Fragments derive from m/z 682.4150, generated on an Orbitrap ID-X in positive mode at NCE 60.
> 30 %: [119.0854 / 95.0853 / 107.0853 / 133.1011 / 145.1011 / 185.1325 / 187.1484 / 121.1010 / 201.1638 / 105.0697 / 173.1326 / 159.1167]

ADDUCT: [M+NH4]+
FORMULA: C36H56O11
FRAGMENTS: 119.0854 C9H11+, 107.0853 C8H11+, 95.0853 C7H11+
CLASS: Prenol lipids / Triterpenoids
NP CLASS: Terpenoids; Triterpenoids
SMILES: CC1(C)CCC2(C(=O)OC3OC(CO)C(O)C(O)C3O)CCC3(C)C(=CCC4C5(C)CCC(O)C(C)(C(=O)O)C5CCC43C)C2C1O
NAME: Ilexhainanoside D
REPORTED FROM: Ilex hainanensis
